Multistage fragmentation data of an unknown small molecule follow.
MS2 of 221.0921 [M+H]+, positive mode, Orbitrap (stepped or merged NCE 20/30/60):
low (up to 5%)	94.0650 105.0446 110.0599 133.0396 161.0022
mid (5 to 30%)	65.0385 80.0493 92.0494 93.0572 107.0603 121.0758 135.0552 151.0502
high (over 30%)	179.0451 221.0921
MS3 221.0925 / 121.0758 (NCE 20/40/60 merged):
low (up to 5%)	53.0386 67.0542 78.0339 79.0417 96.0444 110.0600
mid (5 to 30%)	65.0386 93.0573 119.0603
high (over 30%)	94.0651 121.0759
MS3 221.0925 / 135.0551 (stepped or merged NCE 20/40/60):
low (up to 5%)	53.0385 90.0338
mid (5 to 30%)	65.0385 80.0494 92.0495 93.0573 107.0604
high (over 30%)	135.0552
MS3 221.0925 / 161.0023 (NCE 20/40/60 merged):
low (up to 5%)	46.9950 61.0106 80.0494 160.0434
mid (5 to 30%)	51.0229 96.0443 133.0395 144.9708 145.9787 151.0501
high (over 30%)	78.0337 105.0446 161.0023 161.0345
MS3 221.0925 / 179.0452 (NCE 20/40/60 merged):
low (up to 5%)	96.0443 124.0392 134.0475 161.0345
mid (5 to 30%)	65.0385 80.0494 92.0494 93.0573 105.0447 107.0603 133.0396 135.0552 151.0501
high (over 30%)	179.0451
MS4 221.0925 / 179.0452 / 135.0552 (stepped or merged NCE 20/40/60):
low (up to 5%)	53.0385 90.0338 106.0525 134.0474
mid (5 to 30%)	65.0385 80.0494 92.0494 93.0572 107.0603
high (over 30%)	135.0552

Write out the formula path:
C11H13N2O3+, minus C4H6O2 gives C7H7N2O+
C11H13N2O3+, minus C3H6 gives C8H7N2O3+, minus CO2 gives C7H7N2O+
1. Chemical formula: C11H12N2O3
2. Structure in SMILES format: CC(C)n1c(=O)[nH]c2ccc(C(=O)O)cc21
